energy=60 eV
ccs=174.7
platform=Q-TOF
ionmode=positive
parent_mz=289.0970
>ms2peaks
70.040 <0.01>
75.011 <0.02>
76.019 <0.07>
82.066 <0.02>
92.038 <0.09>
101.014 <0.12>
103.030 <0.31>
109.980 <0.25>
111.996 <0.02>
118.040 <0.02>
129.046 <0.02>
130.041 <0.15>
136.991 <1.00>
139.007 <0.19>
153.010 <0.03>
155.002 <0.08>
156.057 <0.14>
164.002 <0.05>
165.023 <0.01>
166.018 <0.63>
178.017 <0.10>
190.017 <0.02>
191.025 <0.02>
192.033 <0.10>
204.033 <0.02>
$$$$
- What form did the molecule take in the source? [M+H]+
- Which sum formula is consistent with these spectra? C13H13ClN6
- Give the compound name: 5-chloro-6-[4-(1H-1,2,4-triazol-1-yl)piperidin-1-yl]pyridine-3-carbonitrile
- Structure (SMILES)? N#Cc1cnc(N2CCC(n3cncn3)CC2)c(Cl)c1
